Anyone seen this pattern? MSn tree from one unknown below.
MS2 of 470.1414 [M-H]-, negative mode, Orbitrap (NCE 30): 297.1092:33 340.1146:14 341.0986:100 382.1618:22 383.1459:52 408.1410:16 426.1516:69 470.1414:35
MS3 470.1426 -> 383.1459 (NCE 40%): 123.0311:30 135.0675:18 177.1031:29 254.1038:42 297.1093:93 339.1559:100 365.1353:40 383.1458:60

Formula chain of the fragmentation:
C20H20N7O7- -(C2HNO3)-> C18H19N6O4-
Q: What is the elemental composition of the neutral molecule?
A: C20H21N7O7
Q: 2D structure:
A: Nc1nc(=O)c2c([nH]1)NCC1CN(c3ccc(C(=O)NC(CCC(=O)O)C(=O)O)cc3)C(=O)N21
